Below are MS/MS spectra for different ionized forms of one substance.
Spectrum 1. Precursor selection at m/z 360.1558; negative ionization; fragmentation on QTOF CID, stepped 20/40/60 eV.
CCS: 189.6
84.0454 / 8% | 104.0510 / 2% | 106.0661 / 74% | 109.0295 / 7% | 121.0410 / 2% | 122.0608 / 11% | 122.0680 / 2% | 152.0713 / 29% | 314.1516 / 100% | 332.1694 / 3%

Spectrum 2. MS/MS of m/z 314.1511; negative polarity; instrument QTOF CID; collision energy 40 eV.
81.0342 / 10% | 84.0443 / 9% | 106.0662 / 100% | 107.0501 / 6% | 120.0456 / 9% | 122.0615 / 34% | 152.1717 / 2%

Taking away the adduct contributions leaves 315.1576 from 360.1558 as [M+HCOO]-, 315.1584 from 314.1511 as [M-H]-.
- What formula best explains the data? C17H21N3O3
- Fragment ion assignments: from the [M+HCOO]- precursor, 314.1516 C17H20N3O3-, 152.0713 C8H10NO2-, 122.0608 C7H8NO-, 106.0661 C7H8N-, 84.0454 C4H6NO-
- Connectivity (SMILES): Cc1cnccc1CCNC(=O)N1CCOC(c2ccco2)C1
